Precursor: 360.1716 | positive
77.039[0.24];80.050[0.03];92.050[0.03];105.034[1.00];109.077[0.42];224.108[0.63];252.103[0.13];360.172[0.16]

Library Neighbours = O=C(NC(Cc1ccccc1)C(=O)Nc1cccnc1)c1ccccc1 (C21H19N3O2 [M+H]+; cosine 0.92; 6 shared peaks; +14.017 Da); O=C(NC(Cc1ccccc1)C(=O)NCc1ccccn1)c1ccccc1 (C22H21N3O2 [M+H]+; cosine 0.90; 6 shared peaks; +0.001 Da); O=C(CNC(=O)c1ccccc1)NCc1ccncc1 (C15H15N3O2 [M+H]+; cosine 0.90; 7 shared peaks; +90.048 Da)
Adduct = [M+H]+
Neutral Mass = 359.1634
Candidate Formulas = C11H26FN5O5S (+1.3 ppm), C22H21N3O2 (+2.6 ppm), C15H18FN9O (+6.9 ppm), C17H19F2N7 (-7.5 ppm); 66 CHNOPSFCl formulas within 10 ppm
Formula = C22H21N3O2
Fragments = 224.108 C15H14NO+; 109.077 C6H9N2+; 105.034 C7H5O+
Diagnostic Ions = 105.034 = benzoyl, 77.039 = phenyl
Smiles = N(C(=O)c1ccccc1)C(Cc1ccccc1)C(=O)NCc1cccnc1
Instrument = Bruker timsTOF Pro 2
Collision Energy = stepped 20/40/60 eV
Ccs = 191.9
